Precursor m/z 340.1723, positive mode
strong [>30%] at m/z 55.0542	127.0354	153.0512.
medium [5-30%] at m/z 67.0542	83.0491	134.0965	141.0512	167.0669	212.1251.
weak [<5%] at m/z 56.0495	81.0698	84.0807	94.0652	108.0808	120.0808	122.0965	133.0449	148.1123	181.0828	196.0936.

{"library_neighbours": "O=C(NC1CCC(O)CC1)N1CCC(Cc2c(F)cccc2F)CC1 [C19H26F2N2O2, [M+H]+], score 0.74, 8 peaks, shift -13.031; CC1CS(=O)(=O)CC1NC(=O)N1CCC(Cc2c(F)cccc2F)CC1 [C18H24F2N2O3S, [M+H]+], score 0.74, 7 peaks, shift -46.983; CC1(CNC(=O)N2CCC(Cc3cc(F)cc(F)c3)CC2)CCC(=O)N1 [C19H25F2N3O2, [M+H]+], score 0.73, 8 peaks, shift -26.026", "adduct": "[M+H]+", "neutral_mass": "339.1646", "formula": "C18H23F2NO3", "smiles": "C1(Cc2cc(F)ccc2F)CCN(C(=O)C(O)C2(O)CCC2)CC1", "instrument": "Orbitrap ID-X", "collision_energy": "NCE 60"}
